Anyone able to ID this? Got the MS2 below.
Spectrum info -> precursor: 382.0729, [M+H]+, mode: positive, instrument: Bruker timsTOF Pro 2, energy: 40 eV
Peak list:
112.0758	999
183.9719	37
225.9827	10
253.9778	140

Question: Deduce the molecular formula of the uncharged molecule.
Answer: C17H17Cl2N3O3
Question: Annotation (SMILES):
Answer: Cc1oc(-c2ccc(Cl)c(Cl)c2)nc1C(=O)NC1CCN(C)C(=O)C1
